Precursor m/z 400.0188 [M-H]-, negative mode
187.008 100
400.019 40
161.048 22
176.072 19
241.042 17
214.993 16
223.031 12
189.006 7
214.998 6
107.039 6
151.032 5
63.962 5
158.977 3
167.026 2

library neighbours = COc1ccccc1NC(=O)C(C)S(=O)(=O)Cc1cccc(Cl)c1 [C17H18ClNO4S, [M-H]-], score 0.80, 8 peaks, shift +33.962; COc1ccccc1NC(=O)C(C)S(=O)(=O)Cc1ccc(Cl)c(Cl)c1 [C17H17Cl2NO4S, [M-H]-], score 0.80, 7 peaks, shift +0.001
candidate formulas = C17H17Cl2NO4S (+1.4 ppm), C18H9F2N3O4S (-5.3 ppm), C10H16ClN5O6S2 (+7.5 ppm); 222 CHNOPSFCl formulas within 10 ppm
formula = C17H17Cl2NO4S
precursor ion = C17H16Cl2NO4S-
fragments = 214.993 C9H8ClO2S-; 176.072 C10H10NO2-; 161.048 C9H7NO2-
smiles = c1(Cl)cc(Cl)ccc1CS(=O)(=O)C(C)C(=O)Nc1ccccc1OC
name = 2-[(2,4-dichlorophenyl)methanesulfonyl]-N-(2-methoxyphenyl)propanamide
instrument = Bruker timsTOF Pro 2
collision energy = stepped 20/40/60 eV
ccs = 186.0
